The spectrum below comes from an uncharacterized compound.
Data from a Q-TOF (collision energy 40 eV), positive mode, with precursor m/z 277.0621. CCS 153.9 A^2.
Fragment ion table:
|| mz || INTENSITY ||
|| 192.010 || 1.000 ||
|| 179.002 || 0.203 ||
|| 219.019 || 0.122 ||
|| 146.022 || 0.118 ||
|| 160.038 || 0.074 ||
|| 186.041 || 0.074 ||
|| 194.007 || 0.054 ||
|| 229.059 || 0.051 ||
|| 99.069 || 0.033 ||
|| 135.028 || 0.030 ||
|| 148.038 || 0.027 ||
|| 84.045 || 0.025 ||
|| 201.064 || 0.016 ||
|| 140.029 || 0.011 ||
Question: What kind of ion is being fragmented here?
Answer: [M+H-H2O]+
Question: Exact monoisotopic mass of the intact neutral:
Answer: 294.0650
Question: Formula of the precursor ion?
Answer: C11H12F3N2OS+
Question: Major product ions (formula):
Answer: 219.019 C8H6F3N2S+, 192.010 C7H5F3NS+, 179.002 C6H4F3NS+, 146.022 C6H3F3N+, 99.069 C5H9NO+
Question: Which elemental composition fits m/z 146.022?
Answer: C6H3F3N+
Question: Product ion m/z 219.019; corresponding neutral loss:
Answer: C3H6O
Question: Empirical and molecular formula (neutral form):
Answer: C11H13F3N2O2S
Question: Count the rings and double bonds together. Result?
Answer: 5
Question: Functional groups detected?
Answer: amide, alcohol, thioether, pyridine, trifluoromethyl
Question: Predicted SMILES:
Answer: c1(C(F)(F)F)ccc(SCC(=O)NC(C)CO)nc1
